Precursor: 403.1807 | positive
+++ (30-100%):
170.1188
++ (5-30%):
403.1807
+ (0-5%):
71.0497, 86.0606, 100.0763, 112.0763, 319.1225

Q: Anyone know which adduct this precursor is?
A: [M+H]+
Q: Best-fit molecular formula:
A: C20H26N4O3S
Q: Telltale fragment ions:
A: 100.0763 = methylene-morpholinium
Q: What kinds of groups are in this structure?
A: amide, tertiary amine, benzene ring, morpholine
Q: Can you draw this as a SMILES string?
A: Cc1ccc(CNC(=O)c2nnc(CN3CCOC4(CCCOC4)C3)s2)cc1
Q: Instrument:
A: Bruker timsTOF Pro 2
Q: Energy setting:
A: 20/40/60 eV combined
Q: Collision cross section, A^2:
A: 208.5
